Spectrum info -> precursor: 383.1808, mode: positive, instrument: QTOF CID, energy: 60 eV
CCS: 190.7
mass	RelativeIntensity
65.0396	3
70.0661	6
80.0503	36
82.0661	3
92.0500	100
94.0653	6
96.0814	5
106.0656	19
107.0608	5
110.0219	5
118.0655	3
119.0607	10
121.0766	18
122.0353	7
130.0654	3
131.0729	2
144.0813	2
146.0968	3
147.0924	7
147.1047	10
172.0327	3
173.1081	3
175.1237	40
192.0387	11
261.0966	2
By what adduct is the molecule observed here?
[M+H]+
Possible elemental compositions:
C16H28F2N2O4S (-0.7 ppm), C18H26N2O7 (-1.2 ppm), C17H21F3N6O (+1.6 ppm), C16H29Cl2FN4O (+8.6 ppm); 86 CHNOPSFCl formulas within 10 ppm
What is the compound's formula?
C17H21F3N6O
State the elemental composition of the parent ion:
C17H22F3N6O+
Which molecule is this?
1-{1-[(pyridin-4-yl)methyl]piperidin-4-yl}-3-[1-(2,2,2-trifluoroethyl)-1H-pyrazol-4-yl]urea
Any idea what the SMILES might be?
O=C(Nc1cnn(CC(F)(F)F)c1)NC1CCN(Cc2ccncc2)CC1
